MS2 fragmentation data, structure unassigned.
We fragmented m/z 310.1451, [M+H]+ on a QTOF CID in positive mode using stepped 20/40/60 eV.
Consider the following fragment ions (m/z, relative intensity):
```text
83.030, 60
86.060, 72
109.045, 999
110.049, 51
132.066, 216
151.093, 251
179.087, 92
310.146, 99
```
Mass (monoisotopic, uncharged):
309.1376
Which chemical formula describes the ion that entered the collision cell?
C16H21FNO4+
Major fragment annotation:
151.093 C10H12F+; 132.066 C5H10NO3+; 109.045 C7H6F+
Interpret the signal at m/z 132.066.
C5H10NO3+
What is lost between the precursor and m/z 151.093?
C6H9NO4
Which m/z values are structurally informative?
109.045 = fluorobenzyl
Suggest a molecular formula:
C16H20FNO4
Rings/DBs:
7
Moieties:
carboxylic acid, amide, benzene ring, morpholine, aryl fluoride
Please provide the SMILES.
c1ccc(F)cc1CCC(C)C(=O)N1CCOC(C(=O)O)C1
